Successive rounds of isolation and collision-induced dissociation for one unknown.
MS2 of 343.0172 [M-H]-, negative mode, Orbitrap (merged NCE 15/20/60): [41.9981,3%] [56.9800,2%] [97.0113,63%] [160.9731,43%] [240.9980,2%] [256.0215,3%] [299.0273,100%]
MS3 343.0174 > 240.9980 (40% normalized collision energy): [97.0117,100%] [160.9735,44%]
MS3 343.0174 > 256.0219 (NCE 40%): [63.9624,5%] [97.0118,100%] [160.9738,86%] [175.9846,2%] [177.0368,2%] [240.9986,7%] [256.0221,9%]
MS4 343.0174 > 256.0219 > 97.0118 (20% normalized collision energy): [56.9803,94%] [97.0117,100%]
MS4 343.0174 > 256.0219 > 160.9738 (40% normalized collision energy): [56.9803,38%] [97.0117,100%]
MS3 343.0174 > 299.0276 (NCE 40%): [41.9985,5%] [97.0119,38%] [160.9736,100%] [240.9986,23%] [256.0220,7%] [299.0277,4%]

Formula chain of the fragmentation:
C11H11N4O5S2- -(C3H4NO3)-> C8H7N3O2S2-
C11H11N4O5S2- -(C2HNO3)-> C9H10N3O2S2- -(C4H5N3O2S)-> C5H5S-
C11H11N4O5S2- -(C2HNO3)-> C9H10N3O2S2- -(C4H5N3)-> C5H5O2S2-
C11H11N4O5S2- -(CO2)-> C10H11N4O3S2-
1. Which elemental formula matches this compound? C11H12N4O5S2
2. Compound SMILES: Cc1cc(S(=O)(=O)Nc2cnn(CC(N)=O)c2)sc1C(=O)O
3. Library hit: 5-{[1-(carbamoylmethyl)-1H-pyrazol-4-yl]sulfamoyl}-3-methylthiophene-2-carboxylic acid
